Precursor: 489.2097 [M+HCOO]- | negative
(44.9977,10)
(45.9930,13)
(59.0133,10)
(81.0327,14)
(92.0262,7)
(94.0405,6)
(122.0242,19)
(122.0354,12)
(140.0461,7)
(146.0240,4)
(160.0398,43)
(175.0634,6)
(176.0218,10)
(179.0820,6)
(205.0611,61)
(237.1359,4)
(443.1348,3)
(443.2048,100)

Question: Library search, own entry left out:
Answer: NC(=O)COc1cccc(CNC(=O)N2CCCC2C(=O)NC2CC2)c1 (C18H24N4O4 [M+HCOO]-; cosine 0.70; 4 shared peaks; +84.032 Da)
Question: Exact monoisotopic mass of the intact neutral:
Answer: 444.2121
Question: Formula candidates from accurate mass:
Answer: C24H33ClN4S (+0.1 ppm), C21H28N6O5 (-1.4 ppm), C15H33ClN6O7 (+3.5 ppm), C15H34Cl2N8O3 (-3.6 ppm), C27H31F3S (+3.7 ppm); 75 CHNOPSFCl formulas within 5 ppm
Question: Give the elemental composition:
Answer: C21H28N6O5
Question: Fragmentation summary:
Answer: 443.2048 C21H27N6O5-; 205.0611 C10H9N2O3-; 160.0398 C9H6NO2-; 122.0354 C5H4N3O-; 122.0242 C6H4NO2-; 94.0405 C4H4N3-; 81.0327 C3H3N3-; 45.9930 NO2-
Question: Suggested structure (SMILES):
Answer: CCC(NC(=O)Nc1cnn(CC(=O)N2CC(C)OC(C)C2)c1)c1cccc([N+](=O)[O-])c1
Question: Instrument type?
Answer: Orbitrap ID-X
Question: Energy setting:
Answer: stepped or merged NCE 15/20/60
